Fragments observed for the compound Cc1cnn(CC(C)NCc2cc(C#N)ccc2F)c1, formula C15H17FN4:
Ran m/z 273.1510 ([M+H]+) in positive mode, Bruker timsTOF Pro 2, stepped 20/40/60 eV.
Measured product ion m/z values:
107.029 <0.272> <C7H4F+> | 108.027 <0.050> | 134.041 <1.000> <C8H5FN+> | 191.099 <0.570> <C11H12FN2+> | 273.151 <0.041> <C15H18FN4+>
